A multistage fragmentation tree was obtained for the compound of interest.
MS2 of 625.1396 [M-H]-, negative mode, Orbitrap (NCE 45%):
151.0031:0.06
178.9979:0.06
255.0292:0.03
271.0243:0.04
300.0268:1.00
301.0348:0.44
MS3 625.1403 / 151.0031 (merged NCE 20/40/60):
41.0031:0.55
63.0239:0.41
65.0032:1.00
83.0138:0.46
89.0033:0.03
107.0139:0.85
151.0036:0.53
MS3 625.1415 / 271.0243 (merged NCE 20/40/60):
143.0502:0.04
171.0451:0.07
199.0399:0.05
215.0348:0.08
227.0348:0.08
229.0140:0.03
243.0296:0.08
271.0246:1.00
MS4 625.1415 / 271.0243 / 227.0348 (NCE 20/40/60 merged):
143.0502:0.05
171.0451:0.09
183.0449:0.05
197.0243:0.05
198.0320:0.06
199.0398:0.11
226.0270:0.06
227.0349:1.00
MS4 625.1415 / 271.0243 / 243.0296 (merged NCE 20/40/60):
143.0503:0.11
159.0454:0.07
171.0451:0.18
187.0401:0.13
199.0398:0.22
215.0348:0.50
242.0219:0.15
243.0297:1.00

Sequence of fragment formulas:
C27H29O17-, minus C13H22O11 gives C14H7O6-, minus CO2 gives C13H7O4-
C27H29O17-, minus C13H22O11 gives C14H7O6-, minus CO gives C13H7O5-
- Which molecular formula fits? C27H30O17
- So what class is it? Flavonoids
- Where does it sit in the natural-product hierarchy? Shikimates and Phenylpropanoids / Flavonoids
- Canonical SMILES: O=c1c(OC2OC(COC3OC(CO)C(O)C(O)C3O)C(O)C(O)C2O)c(-c2ccc(O)c(O)c2)oc2cc(O)cc(O)c12
- Proposed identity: Quercetin 3-gentiobioside
